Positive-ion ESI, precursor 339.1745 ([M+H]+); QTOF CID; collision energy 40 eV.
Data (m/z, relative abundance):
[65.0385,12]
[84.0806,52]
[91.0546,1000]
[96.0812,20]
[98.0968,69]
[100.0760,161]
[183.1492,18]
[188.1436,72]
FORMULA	C17H26N2O3S
SMILES	O=S(=O)(Cc1ccccc1)N1CCCCC1CN1CCOCC1
